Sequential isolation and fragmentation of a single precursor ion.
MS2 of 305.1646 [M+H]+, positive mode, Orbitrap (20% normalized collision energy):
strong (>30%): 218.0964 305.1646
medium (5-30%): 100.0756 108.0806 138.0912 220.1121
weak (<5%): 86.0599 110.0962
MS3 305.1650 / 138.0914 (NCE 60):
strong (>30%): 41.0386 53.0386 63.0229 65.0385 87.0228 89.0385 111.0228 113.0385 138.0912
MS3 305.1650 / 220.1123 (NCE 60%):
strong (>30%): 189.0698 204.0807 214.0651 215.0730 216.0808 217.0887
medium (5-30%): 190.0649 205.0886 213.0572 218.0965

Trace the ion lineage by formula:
C20H21N2O+, minus C12H9N gives C8H12NO+
C20H21N2O+, minus C4H7NO gives C16H14N+
What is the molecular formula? C20H20N2O. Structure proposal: C(#CCn1c2ccccc2c2ccccc21)CN1CCOCC1.
